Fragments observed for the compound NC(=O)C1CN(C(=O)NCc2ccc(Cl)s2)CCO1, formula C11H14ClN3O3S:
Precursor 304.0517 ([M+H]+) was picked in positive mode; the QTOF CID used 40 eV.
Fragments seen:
mass_to_charge = [86.060, 86.999, 129.066, 130.972];
intensity = [13, 4, 7, 100];
assignment = ["C4H8NO+", "", "C5H9N2O2+", "C5H4ClS+"]
CCS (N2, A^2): 163.6
